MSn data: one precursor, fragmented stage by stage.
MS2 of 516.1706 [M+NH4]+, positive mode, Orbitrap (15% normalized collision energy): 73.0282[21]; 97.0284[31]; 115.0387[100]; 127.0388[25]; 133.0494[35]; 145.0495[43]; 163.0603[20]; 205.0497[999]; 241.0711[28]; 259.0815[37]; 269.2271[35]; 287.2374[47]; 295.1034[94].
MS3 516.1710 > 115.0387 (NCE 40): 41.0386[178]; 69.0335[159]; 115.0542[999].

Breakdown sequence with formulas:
C22H30NO13+ -(C17H23NO10)-> C5H7O3+
Question: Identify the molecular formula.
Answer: C22H26O13
Question: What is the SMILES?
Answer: O=C(O)c1cc(OC2OC(COC3OCC(O)C(O)C3O)C(O)C(O)C2O)c2ccccc2c1O
